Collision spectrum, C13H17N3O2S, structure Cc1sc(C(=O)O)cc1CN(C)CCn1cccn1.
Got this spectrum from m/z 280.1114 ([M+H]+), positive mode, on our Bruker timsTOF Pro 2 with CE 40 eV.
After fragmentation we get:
mass | intensity | label
---: | ---: | ---:
155.0170 | 100 | C7H7O2S+
127.0219 | 13 | C6H7OS+
137.0062 | 7 | C7H5OS+
111.0268 | 7 | C6H7S+
109.0113 | 5 | C6H5S+
77.0395 | 5 | 
